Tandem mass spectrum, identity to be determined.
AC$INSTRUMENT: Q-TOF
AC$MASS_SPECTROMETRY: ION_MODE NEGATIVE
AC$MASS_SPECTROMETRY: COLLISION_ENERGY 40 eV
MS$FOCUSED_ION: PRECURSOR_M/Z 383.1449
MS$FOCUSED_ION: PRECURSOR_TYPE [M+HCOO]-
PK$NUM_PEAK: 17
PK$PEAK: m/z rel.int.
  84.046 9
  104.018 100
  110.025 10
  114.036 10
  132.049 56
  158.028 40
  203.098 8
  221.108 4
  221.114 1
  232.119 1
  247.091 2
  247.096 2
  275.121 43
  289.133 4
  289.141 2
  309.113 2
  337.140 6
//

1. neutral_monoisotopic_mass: 338.1464
2. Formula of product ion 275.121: C15H16FN2O2-
3. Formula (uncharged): C17H23FN2O2S
4. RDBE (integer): 7
5. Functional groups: alcohol; urea; thioether; benzene ring; aryl fluoride
6. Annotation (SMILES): O=C(NCC1(O)CCSC1)NCC1(c2ccc(F)cc2)CCC1
